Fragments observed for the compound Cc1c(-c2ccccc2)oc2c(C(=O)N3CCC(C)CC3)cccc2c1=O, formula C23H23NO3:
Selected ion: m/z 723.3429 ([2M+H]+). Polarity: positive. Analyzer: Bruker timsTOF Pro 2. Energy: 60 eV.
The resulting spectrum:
#m/z,abundance
147.008,5
246.113,9
263.070,10
265.084,3
362.176,100
